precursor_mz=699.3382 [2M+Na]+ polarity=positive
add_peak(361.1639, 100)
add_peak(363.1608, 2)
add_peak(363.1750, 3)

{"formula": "C19H22N4O2", "instrument": "Bruker timsTOF Pro 2", "collision_energy": "20 eV", "ccs": "248.8"}
